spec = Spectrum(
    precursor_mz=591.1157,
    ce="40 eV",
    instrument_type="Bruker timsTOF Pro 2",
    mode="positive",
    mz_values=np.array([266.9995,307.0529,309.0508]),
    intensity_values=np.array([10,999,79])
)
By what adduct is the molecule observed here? [2M+Na]+. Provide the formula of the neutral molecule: C12H13FN2O3S. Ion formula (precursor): C24H26F2N4NaO6S2+.
